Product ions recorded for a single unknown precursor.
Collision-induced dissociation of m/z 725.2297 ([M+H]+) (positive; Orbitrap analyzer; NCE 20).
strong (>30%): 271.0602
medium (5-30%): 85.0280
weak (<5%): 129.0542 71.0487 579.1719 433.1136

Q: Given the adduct [M+H]+, what is the neutral mass? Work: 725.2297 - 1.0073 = 724.2224 Da.
Candidates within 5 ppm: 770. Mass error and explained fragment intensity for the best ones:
C24H34F2N10O14 0.0 ppm, 100%
C36H38F5O8P 0.0 ppm, 100%
C34H44O13S2 +0.1 ppm, 100%
C33H40O18 +1.3 ppm, 100%
Rather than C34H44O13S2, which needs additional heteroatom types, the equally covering C33H40O18 is selected (+1.3 ppm, RDBE 14).
Can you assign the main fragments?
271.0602 C15H11O5+, loss of C18H30O13
129.0542 C6H9O3+, loss of C27H32O15
85.0280 C4H5O2+, loss of C29H36O16
71.0487 C4H7O+, loss of C29H34O17
Fragment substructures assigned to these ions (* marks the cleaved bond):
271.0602 *Oc1cc(O)c2c(=O)cc(-c3ccc(O)cc3)oc2c1
Record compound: Ligustroflavone [C33H40O18] OC1C(O)C(COC2OC(C)C(O)C(O)C2O)OC(Oc2cc(O)c3c(=O)cc(-c4ccc(O)cc4)oc3c2)C1OC1OC(C)C(O)C(O)C1O
Which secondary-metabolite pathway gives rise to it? Shikimates and Phenylpropanoids / Flavonoids
Reported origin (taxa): Ligustrum vulgare
